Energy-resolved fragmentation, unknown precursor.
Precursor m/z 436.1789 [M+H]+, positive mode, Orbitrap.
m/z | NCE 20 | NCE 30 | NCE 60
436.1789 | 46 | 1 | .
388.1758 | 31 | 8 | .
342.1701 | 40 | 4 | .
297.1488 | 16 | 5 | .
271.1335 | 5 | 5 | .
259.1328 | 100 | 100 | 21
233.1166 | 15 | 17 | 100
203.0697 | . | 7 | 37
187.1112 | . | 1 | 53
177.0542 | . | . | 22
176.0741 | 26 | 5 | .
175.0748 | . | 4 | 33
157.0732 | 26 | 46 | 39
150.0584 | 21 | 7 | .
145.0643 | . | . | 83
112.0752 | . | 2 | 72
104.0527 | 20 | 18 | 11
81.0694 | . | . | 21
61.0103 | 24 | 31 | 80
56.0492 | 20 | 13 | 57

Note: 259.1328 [C16H19O3+] is the top peak at low CE, replaced by 233.1166 [C14H17O3+] once the energy is high.
fragments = 388.1758 C21H26NO6+, 342.1701 C20H24NO4+, 259.1328 C16H19O3+, 233.1166 C14H17O3+, 203.0697 C12H11O3+, 187.1112 C13H15O+, 177.0542 C10H9O3+, 176.0741 C7H14NO2S+
formula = C22H29NO6S
class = Carboxylic acids and derivatives
smiles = CCCCc1cc(=O)oc2c(C)c(OC(C)C(=O)NC(CCSC)C(=O)O)ccc12
name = EiM07-16990
